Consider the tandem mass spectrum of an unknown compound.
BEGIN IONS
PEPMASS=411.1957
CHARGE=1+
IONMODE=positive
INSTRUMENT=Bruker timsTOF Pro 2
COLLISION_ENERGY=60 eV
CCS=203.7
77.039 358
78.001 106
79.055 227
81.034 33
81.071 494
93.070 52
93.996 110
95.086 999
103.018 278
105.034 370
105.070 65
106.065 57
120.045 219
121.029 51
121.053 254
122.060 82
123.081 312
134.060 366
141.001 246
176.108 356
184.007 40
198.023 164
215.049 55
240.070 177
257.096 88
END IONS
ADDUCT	[M+H]+
FORMULA	C20H30N2O5S
GROUPS	ester, amide, methoxy, sulfonamide, benzene ring
SMILES	COC(=O)CC1(NC(=O)c2ccc(S(=O)(=O)N(C)C(C)C)cc2)CCCCC1
